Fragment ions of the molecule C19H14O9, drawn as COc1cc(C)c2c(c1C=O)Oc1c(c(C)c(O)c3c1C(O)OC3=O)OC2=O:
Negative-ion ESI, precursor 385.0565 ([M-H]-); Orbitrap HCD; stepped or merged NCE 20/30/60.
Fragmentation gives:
m_z = np.array([385.0557, 341.0656, 297.0758, 282.0524, 267.0289, 254.0575, 226.0625, 225.0547])
int = np.array([40, 100, 69, 33, 39, 32, 26, 29])
annotation = ["C19H13O9-", "C18H13O7-", "C17H13O5-", "C16H10O5-", "C15H7O5-", "C15H10O4-", "", ""]
